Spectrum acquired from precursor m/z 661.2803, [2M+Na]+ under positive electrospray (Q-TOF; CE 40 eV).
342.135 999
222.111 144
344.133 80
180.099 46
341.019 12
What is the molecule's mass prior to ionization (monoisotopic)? 319.1453. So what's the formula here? C14H25NO5S. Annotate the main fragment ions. 342.135 C14H25NNaO5S+; 222.111 C10H17NNaO3+; 180.099 C8H15NNaO2+. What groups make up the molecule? carboxylic acid; amide; sulfone; piperidine. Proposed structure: CC(C)(C)S(=O)(=O)CC(=O)N1CCCC(CCC(=O)O)C1.
